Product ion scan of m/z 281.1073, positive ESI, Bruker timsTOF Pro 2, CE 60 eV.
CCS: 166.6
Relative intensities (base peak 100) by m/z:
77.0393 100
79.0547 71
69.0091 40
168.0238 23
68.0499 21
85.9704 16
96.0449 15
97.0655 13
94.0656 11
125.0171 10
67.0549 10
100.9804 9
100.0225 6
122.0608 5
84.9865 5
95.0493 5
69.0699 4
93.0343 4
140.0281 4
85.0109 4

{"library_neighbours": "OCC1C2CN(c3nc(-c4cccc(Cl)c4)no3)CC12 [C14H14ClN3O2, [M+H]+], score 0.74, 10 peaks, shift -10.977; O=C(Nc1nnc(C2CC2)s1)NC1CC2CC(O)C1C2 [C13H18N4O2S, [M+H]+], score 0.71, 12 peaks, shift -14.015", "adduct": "[M+H]+", "neutral_mass": "280.0994", "candidate_formulas": "C9H17FN4O3S (-1.8 ppm), C12H16N4O2S (+2.2 ppm), C14H17ClN2O2 (+7.7 ppm); 28 CHNOPSFCl formulas within 10 ppm", "formula": "C12H16N4O2S", "fragments": "168.0238 C6H6N3OS+, 79.0547 C6H7+, 77.0393 C6H5+, 69.0091 C2HN2O+, 68.0499 C4H6N+", "smiles": "O=C(Nc1nnc(C2CC2)s1)N1CC2CC(O)C1C2"}
